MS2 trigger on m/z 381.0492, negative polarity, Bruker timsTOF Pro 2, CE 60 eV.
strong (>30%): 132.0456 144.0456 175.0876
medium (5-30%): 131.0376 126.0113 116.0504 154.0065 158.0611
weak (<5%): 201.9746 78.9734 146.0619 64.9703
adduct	[M-H]-
candidate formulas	C17H16ClFN2O3S (+2.8 ppm), C17H10F4N2O4 (-3.1 ppm), C13H16ClFN2O8 (-3.8 ppm), C12H17Cl2FN6OS (+5.0 ppm), C15H15F5N2S2 (-8.4 ppm); 203 CHNOPSFCl formulas within 10 ppm
formula	C17H16ClFN2O3S
fragments	175.0876 C10H11N2O-, 144.0456 C9H6NO-, 132.0456 C8H6NO-
smiles	Clc1ccc(F)c(CS(=O)(=O)NCCN2C(=O)Cc3ccccc32)c1
